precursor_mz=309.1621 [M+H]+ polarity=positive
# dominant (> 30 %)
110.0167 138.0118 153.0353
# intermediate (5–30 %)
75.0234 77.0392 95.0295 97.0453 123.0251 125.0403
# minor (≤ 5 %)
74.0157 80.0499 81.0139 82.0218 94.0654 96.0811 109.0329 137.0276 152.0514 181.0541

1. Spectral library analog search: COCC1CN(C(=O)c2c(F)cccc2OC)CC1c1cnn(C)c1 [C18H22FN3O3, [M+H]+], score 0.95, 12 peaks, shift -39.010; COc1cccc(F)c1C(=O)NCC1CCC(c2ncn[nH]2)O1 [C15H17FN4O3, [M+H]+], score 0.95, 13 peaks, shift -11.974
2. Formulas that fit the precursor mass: C16H21FN2O3 (+3.9 ppm), C13H26Cl2N4 (+4.5 ppm), C13H25FN2O3S (-7.0 ppm), C11H19F3N6O (-7.9 ppm); 29 CHNOPSFCl formulas within 10 ppm
3. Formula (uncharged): C16H21FN2O3
4. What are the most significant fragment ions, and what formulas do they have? 153.0353 C8H6FO2+, 138.0118 C7H3FO2+, 125.0403 C7H6FO+, 123.0251 C7H4FO+, 110.0167 C6H3FO+, 97.0453 C6H6F+, 95.0295 C6H4F+, 75.0234 C6H3+
5. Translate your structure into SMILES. COc1cccc(F)c1C(=O)N1CCOC2CCN(C)CC21
6. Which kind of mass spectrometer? Bruker timsTOF Pro 2
7. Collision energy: 60 eV
8. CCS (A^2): 173.4
